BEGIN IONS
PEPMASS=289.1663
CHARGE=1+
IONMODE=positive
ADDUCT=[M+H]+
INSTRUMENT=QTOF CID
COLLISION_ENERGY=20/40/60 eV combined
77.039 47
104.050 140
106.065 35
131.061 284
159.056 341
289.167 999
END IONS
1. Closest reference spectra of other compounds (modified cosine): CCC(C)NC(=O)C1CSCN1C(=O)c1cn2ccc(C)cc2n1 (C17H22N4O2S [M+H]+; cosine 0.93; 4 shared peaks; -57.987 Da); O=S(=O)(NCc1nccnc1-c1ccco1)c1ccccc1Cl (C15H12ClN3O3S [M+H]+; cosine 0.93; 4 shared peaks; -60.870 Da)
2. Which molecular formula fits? C15H20N4O2
3. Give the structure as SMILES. Cc1c(C(=O)N(CC(N)=O)CC(C)C)ccc2cncn12
